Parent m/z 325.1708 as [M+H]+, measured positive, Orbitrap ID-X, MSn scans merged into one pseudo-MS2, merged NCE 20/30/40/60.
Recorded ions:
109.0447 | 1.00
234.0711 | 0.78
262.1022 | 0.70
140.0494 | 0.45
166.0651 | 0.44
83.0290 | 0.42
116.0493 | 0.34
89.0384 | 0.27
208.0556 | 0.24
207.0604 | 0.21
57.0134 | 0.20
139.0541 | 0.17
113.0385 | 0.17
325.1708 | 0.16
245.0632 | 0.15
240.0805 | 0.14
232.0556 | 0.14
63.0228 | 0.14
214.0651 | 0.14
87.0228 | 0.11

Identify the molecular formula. C20H21FN2O
Detected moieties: tertiary amine, nitrile, benzene ring, aryl fluoride
What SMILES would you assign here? c1cc(C2(CCCN(C)C)OCc3cc(C#N)ccc32)ccc1F
What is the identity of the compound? Escitalopram
